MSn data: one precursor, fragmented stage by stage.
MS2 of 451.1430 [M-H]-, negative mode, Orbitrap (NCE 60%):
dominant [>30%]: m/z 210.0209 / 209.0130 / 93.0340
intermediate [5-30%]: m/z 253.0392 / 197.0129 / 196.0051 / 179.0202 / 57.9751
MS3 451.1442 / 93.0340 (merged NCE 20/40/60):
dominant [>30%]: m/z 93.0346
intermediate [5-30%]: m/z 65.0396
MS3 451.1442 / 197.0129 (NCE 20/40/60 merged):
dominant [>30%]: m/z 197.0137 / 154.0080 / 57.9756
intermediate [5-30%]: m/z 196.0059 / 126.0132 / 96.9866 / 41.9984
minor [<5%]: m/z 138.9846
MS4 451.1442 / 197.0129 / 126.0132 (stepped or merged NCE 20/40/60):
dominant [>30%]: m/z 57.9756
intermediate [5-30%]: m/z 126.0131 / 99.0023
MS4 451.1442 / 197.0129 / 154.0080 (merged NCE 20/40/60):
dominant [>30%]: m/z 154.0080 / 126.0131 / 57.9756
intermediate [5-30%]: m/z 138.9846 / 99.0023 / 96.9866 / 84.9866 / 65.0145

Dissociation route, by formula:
C23H23N4O4S-, minus C17H18N4O3S gives C6H5O-
C23H23N4O4S-, minus C17H18O2 gives C6H5N4O2S-, minus CHNO gives C5H4N3OS-
Give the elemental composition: C23H24N4O4S
Identify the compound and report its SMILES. c1ccc(CCSc2nc3c(c(=O)[nH]c(=O)n3C)n2CC(O)COc2ccccc2)cc1
Can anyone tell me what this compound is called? 7-(2-hydroxy-3-phenoxypropyl)-3-methyl-8-[(2-phenylethyl)sulfanyl]-3,7-dihydro-1H-purine-2,6-dione
